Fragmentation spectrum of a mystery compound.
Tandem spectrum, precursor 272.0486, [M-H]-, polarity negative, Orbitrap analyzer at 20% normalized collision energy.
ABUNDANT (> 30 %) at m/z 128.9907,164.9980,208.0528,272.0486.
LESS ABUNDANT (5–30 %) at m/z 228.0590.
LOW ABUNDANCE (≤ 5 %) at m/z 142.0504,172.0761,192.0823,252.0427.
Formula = C12H13ClFNO3
Smiles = c1cc(F)c(C(=O)NC(C(=O)O)C(C)C)cc1Cl
